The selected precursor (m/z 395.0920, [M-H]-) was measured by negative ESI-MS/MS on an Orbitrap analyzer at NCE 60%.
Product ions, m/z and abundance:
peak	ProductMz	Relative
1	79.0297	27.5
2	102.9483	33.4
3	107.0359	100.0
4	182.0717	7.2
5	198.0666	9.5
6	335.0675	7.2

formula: C20H17ClN4O3
smiles: COc1ccc2c(c1)C(c1ccc(Cl)cc1)=NC(CC(=O)O)c1nnc(C)n1-2
name: I-BET762 carboxylic acid
